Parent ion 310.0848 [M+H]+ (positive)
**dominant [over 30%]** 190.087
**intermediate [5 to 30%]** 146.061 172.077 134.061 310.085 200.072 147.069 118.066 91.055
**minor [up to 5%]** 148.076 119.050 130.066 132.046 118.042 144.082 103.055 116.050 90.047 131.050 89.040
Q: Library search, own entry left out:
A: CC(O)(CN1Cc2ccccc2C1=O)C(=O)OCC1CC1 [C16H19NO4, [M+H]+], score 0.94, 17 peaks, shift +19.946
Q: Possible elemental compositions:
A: C15H16ClNO4 (+2.4 ppm), C9H11N9O2S (+6.1 ppm), C6H15ClF3N7S (+8.1 ppm), C12H20ClNO4S (-8.5 ppm); 56 CHNOPSFCl formulas within 10 ppm
Q: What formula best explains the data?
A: C15H16ClNO4
Q: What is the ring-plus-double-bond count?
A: 8
Q: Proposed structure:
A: C=C(Cl)COC(=O)C(C)(O)CN1Cc2ccccc2C1=O
Q: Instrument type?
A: Bruker timsTOF Pro 2
Q: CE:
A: 20/40/60 eV combined
Q: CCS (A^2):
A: 162.0
